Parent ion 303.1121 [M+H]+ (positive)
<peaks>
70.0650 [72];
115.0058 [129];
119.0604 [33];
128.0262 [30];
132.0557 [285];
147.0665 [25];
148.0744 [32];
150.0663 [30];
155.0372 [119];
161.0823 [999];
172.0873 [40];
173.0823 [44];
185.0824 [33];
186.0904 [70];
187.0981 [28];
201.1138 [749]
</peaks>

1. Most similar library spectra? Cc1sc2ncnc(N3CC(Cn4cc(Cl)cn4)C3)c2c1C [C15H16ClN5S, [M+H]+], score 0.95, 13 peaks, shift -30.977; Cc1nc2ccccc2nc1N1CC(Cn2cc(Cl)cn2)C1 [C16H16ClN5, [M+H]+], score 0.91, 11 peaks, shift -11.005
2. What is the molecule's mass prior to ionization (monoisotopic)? 302.1047
3. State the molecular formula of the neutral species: C14H15ClN6
4. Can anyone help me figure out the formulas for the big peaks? 201.1138 C11H13N4+; 161.0823 C8H9N4+; 155.0372 C7H8ClN2+; 132.0557 C7H6N3+; 115.0058 C4H4ClN2+
5. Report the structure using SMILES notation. Cn1ccc2c(N3CC(Cn4cc(Cl)cn4)C3)ncnc21
6. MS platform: Orbitrap ID-X
7. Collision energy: NCE 60
